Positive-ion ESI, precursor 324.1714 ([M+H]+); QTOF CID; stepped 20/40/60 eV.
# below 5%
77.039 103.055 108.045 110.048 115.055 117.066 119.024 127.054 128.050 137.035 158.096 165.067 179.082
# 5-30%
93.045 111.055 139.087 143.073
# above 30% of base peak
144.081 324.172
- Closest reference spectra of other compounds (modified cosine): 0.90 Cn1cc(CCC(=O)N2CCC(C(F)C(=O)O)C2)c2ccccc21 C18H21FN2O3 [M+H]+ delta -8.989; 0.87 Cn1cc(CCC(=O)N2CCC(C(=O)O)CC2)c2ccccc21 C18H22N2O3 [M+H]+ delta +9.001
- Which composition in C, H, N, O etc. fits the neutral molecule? C19H21N3O2
- Report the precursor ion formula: C19H22N3O2+
- Structure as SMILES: CCn1cc(NC(=O)CCc2cn(C)c3ccccc23)ccc1=O
